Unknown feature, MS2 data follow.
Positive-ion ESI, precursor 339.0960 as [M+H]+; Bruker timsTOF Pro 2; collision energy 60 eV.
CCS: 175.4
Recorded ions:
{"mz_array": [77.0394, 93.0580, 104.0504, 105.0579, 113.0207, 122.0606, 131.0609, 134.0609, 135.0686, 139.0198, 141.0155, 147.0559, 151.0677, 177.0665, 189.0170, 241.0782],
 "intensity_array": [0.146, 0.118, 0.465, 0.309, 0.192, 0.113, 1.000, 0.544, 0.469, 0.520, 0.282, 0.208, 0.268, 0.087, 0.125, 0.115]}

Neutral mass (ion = [M+H]+): 339.0960 - 1.0073 = 338.0887 Da.
Formula: C16H13F3N2O3, +2.7 ppm, RDBE 10 (one of 100 candidates at 10 ppm).
Can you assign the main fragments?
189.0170 C8H4F3O2+, loss of C8H10N2O
131.0609 C8H7N2+, loss of C8H7F3O3
122.0606 C7H8NO+, loss of C9H6F3NO2
Answer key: 2-(difluoromethoxy)-6-fluoro-N-{5H,7H,8H-pyrano[4,3-b]pyridin-3-yl}benzamide (C16H13F3N2O3); SMILES O=C(Nc1cnc2c(c1)COCC2)c1c(F)cccc1OC(F)F
